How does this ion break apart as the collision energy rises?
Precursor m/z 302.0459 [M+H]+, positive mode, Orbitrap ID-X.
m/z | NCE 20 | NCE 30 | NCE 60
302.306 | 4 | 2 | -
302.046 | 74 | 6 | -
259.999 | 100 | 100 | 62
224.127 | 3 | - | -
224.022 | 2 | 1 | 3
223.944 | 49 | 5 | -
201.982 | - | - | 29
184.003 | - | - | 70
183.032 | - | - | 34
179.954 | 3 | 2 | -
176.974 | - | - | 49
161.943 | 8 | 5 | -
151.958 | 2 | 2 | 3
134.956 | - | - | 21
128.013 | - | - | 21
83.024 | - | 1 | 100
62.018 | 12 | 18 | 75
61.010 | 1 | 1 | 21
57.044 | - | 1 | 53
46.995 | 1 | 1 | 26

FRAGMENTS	83.024 C3H3N2O+
FORMULA	C12H13Cl2N3O2
SMILES	c1(Cl)cc(Cl)c(OC(C)C)cc1-n1c(C)n[nH]c1=O
